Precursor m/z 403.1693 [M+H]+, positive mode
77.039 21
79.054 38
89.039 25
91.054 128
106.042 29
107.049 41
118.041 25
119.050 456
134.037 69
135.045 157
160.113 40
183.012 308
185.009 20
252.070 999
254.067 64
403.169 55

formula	C21H26N2O4S
smiles	c1ccc(OCCC)c(NC(=O)c2cc(S(=O)(=O)N3CCCC3)ccc2C)c1
instrument	Bruker timsTOF Pro 2
collision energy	stepped 20/40/60 eV
ccs	201.8
